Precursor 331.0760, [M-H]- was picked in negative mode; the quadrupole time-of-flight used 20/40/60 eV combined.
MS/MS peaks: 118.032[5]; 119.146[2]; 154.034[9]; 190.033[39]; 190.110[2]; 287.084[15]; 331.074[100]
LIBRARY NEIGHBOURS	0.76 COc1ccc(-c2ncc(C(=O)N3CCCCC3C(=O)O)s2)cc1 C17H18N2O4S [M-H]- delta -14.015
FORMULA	C16H16N2O4S
FRAGMENTS	287.084 C15H15N2O2S-; 190.033 C10H8NOS-
RDBE	10
SMILES	COc1ccccc1-c1nc(C(=O)N2CCC(C(=O)O)C2)cs1
